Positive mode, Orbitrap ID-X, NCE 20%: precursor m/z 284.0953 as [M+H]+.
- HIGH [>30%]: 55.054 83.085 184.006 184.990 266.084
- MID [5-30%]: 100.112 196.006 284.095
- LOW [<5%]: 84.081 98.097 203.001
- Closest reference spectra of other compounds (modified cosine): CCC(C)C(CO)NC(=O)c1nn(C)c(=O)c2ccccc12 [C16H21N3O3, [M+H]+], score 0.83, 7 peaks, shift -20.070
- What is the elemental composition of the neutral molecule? C13H17NO4S
- Precursor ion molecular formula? C13H18NO4S+
- Neutral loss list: H2O (water) to 266.084
- What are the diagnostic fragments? 84.081 = tetrahydropyridinium (piperidine type)
- Write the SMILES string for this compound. OC(=O)c1ccccc1S(=O)(=O)N1CCCCC1C
- Which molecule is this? 2-[(2-methylpiperidin-1-yl)sulfonyl]benzoic acid
